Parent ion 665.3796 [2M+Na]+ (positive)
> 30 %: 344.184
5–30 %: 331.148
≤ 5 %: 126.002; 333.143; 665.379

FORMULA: C18H27NO4
INSTRUMENT: Bruker timsTOF Pro 2
COLLISION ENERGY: 20/40/60 eV combined
CCS: 252.9
